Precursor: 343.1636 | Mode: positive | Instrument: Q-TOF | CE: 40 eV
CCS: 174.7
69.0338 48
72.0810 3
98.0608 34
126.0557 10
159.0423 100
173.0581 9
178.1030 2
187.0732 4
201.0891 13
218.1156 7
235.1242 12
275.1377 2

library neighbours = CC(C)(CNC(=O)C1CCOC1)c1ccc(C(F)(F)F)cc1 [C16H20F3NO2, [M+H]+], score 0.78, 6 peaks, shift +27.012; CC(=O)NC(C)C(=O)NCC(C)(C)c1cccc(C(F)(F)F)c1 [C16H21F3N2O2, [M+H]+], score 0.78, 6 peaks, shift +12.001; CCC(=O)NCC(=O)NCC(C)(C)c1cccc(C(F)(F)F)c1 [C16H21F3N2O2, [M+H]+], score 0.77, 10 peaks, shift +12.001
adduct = [M+H]+
formula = C17H21F3N2O2
fragments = 235.1242 C13H16FN2O+; 201.0891 C11H12F3+; 126.0557 C6H8NO2+; 98.0608 C5H8NO+; 69.0338 C4H5O+
smiles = CC(C)(CNC(=O)CNC(=O)C1CC1)c1cccc(C(F)(F)F)c1
name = 2-(cyclopropylformamido)-N-{2-methyl-2-[3-(trifluoromethyl)phenyl]propyl}acetamide
